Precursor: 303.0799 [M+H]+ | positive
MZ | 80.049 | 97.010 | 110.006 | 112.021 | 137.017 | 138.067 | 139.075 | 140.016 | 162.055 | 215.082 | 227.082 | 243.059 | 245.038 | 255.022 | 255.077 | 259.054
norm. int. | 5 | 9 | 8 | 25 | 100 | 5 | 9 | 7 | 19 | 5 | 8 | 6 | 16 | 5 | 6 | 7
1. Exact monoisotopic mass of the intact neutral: 302.0725
2. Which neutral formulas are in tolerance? C15H14N2O3S (+0.4 ppm), C13H16F2N2S2 (+1.1 ppm), C13H16FO5P (+2.3 ppm), C10H9F3N6O2 (-4.3 ppm), C9H17Cl2FN4O2 (+4.5 ppm); 29 CHNOPSFCl formulas within 5 ppm
3. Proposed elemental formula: C15H14N2O3S
4. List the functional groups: methoxy; aniline nitrogen; benzene ring; furan; thiazole
5. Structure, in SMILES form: COc1ccc(Nc2nc(-c3ccoc3)cs2)c(OC)c1
6. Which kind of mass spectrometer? Orbitrap ID-X
7. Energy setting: NCE 60%
